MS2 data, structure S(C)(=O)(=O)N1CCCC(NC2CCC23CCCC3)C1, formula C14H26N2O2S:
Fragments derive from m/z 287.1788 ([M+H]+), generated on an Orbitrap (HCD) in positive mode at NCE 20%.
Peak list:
low (below 5%): [218.1177]
mid (5-30%): [162.0583]
high (above 30% of base peak): [67.0541, 109.1011, 179.0848, 287.1789]
